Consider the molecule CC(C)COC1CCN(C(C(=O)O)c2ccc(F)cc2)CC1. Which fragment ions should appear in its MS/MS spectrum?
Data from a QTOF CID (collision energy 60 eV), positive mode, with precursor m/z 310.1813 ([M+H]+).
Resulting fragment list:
# tall
97.0455 [C6H6F+]
# medium
125.0408 [C7H6FO+] / 95.0300 [C6H4F+] / 77.0397
# short
109.0455 [C7H6F+] / 84.0819 [C5H10N+]
Collision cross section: 175.2
